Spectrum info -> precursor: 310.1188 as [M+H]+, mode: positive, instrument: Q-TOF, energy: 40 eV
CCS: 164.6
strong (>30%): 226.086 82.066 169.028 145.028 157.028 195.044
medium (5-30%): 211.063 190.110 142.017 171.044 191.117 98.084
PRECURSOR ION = C12H17ClN7O+
FRAGMENTS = 226.086 C9H13ClN5+, 169.028 C6H6ClN4+, 82.066 C5H8N+
FORMULA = C12H16ClN7O
RDBE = 8
SMILES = Cc1noc(C2CN(c3ncnc(N)c3Cl)CCN2C)n1
NAME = 5-chloro-6-[4-methyl-3-(3-methyl-1,2,4-oxadiazol-5-yl)piperazin-1-yl]pyrimidin-4-amine
